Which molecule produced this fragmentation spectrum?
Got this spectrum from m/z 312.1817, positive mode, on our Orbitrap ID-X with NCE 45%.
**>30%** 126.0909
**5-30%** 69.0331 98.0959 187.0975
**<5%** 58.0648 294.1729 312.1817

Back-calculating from [M+H]+, 312.1817 - 1.0073 yields a neutral mass of 311.1744 Da.
There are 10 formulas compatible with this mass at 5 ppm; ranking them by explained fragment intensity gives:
C17H21N5O -0.6 ppm, 98%
C9H25N7O3S +1.5 ppm, 98%
C14H22FN5O2 -4.3 ppm, 89%
C16H25NO5 +3.7 ppm, 87%
C14H27F2NO2S +4.4 ppm, 87%
Coverage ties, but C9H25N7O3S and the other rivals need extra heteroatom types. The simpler C17H21N5O is right (-0.6 ppm; RDBE 10).
Breaking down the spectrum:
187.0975 C10H11N4+, loss of C7H11NO
126.0909 C7H12NO+, loss of C10H10N4
98.0959 C6H12N+, loss of C11H10N4O
69.0331 C4H5O+, loss of C13H17N5
58.0648 C3H8N+, loss of C14H14N4O
Candidate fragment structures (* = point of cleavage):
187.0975 *Nc1cc(-c2ccccn2)nc(C)n1
126.0909 *C(C)CN1CCCC1=O
69.0331 *CCCC(*)=O
58.0648 *CC(C)N*
Structure: Cc1nc(NC(C)CN2CCCC2=O)cc(-c2ccccn2)n1 (C17H21N5O).
Other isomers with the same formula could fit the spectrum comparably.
